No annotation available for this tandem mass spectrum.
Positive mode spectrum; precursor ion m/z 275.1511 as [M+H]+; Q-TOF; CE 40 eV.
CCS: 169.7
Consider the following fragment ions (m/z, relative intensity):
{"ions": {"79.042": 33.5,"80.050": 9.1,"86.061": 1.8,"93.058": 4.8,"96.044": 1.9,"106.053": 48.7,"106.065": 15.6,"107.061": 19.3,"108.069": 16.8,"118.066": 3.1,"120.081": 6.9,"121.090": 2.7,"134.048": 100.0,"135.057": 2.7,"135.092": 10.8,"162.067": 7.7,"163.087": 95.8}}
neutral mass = 274.1430
precursor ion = C14H19N4O2+
fragments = 163.087 C9H11N2O+, 134.048 C7H6N2O+, 106.053 C6H6N2+
formula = C14H18N4O2
name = 3-(3,5-dimethyl-1,2-oxazol-4-yl)-1-[1-(pyridin-4-yl)propyl]urea
smiles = CCC(NC(=O)Nc1c(C)noc1C)c1ccncc1
